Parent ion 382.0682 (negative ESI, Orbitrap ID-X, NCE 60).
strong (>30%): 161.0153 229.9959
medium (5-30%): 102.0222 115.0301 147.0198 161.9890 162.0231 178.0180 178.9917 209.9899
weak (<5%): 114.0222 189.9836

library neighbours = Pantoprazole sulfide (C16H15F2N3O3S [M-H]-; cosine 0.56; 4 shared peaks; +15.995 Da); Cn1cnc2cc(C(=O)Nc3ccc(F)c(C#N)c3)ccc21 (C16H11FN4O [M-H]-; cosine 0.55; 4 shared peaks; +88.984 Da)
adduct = [M-H]-
candidate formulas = C16H15F2N3O4S (+0.9 ppm), C10H21Cl2F2N5O2S (-1.6 ppm), C13H19ClF5NO2S (+2.5 ppm); 79 CHNOPSFCl formulas within 5 ppm
formula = C16H15F2N3O4S
class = Organoheterocyclic compounds > Benzimidazoles > Sulfinylbenzimidazoles
smiles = [O-][S+](Cc1nccc(OC)c1OC)c1nc2ccc(OC(F)F)cc2[nH]1
name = pantoprazole
